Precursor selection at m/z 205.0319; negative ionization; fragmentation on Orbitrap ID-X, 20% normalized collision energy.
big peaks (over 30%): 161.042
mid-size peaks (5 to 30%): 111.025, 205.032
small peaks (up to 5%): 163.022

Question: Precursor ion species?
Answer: [M-H]-
Question: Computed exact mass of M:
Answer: 206.0402
Question: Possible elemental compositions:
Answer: C8H8F2O4 (+0.5 ppm), C6H10F4OS (+1.6 ppm), C11H10O2S (-4.7 ppm); 4 CHNOPSFCl formulas within 5 ppm
Question: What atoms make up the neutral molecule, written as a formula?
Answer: C11H10O2S
Question: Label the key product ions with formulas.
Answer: 163.022 C9H7OS-; 161.042 C10H9S-
Question: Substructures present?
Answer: carboxylic acid; benzene ring; thiophene
Question: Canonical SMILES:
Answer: Cc1ccc2scc(CC(=O)O)c2c1
